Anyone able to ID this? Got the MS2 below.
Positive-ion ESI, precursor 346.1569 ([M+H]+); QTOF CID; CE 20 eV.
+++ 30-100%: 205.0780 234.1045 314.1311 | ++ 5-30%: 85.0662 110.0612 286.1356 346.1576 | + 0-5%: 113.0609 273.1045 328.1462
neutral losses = CH4O (methanol) to 314.1311
formula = C18H20FN3O3
rdbe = 10
groups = amide, methoxy, benzene ring, aryl fluoride
smiles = COC1(C(=O)N2CC(C)(c3nnc(-c4cccc(F)c4)o3)C2)CCC1
